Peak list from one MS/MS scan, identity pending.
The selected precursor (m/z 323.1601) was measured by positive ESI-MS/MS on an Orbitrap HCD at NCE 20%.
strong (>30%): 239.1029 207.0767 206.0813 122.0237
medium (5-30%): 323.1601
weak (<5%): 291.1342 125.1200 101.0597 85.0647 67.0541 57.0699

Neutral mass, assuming [M+H]+: 323.1601 - 1.0073 = 322.1528 Da.
17 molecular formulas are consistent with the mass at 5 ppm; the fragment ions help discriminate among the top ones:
C16H22N2O5 -0.1 ppm, 100%
C14H24F2N2O2S +0.5 ppm, 81%
C15H28FO2PS -1.1 ppm, 64%
C9H19FN8O4 +4.6 ppm, 80%
Scoring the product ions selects C16H22N2O5 (mass error -0.1 ppm, RDBE 7).
Observed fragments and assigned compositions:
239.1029 C11H15N2O4+, loss of C5H8O
207.0767 C10H11N2O3+, loss of C6H12O2
206.0813 C11H12NO3+, loss of C5H11NO2
122.0237 C6H4NO2+, loss of C10H19NO3
85.0647 C5H9O+, loss of C11H14N2O4
Cleavage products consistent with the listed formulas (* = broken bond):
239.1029 *Oc1cc(C(=O)NCCCC(=O)OC)ccn1
206.0813 *C(=O)c1ccnc(OC2CCOCC2)c1
122.0237 *Oc1cc(C(*)=O)ccn1
85.0647 *C1CCOCC1
Structure: COC(=O)CCCNC(=O)c1ccnc(OC2CCOCC2)c1 (C16H22N2O5).
